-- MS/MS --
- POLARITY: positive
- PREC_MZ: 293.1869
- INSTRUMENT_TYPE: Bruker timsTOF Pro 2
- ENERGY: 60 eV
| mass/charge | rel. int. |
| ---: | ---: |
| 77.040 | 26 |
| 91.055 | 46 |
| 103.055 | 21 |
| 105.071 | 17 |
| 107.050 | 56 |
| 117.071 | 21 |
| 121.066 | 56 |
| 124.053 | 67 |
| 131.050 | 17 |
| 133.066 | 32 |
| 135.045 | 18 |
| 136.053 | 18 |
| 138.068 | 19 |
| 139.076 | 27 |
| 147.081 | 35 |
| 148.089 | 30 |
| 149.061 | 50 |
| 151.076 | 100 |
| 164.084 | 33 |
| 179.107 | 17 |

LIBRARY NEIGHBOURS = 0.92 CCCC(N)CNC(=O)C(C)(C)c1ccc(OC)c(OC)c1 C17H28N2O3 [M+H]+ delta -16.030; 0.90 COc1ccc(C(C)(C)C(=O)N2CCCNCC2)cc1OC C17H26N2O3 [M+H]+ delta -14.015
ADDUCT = [M+H]+
FORMULA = C16H24N2O3
FRAGMENTS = 124.053 C7H8O2+; 121.066 C8H9O+; 107.050 C7H7O+
SMILES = COc1ccc(C(C)(C)C(=O)N2CCC(N)C2)cc1OC
